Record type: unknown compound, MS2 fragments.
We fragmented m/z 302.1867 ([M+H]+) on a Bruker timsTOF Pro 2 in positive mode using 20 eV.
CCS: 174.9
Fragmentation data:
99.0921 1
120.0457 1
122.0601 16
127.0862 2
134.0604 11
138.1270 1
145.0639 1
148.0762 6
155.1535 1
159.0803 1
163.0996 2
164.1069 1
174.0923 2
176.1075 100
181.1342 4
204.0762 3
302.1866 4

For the [M+H]+ case the neutral comes to 302.1867 - 1.0073 = 301.1794 Da.
15 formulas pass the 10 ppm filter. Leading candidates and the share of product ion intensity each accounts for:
C8H25FN7O2P +0.9 ppm, 77%
C10H23N9S -1.0 ppm, 85%
C17H23N3O2 +1.3 ppm, 100%
C12H24ClN7 +4.2 ppm, 98%
C10H20FN9O +6.4 ppm, 100%
Parsimony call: C17H23N3O2 (+1.3 ppm, RDBE 8) beats C10H20FN9O, which covers the fragments equally but needs more heteroatom kinds.
Can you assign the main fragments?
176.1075 C11H14NO+, loss of C6H10N2O
148.0762 C9H10NO+, loss of C8H14N2O
134.0604 C8H8NO+, loss of C9H16N2O
122.0601 C7H8NO+, loss of C10H16N2O
Identification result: 2-(cyclopropylmethoxy)-N-{[3-(2-methylpropyl)-1,2,4-oxadiazol-5-yl]methyl}aniline (C17H23N3O2) with SMILES C(c1noc(CNc2ccccc2OCC2CC2)n1)C(C)C.
